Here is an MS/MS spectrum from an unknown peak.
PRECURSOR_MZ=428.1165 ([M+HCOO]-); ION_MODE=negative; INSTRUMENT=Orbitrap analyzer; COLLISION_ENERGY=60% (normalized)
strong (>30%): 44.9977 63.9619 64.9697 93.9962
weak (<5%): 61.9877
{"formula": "C16H22ClN5O2S", "groups": "tertiary amine; sulfonamide; benzene ring; piperidine; aryl chloride", "smiles": "CNS(=O)(=O)C1CCN(Cc2nnc(-c3ccc(Cl)cc3)n2C)CC1"}
